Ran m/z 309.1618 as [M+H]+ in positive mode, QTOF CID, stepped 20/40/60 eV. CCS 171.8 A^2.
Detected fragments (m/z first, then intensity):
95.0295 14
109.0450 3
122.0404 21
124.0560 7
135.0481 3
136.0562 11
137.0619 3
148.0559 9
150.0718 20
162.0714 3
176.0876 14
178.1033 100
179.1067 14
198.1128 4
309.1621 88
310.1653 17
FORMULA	C16H21FN2O3
RDBE	7
SMILES	N(C(=O)C1COCCO1)C1CCCN(c2cccc(F)c2)C1
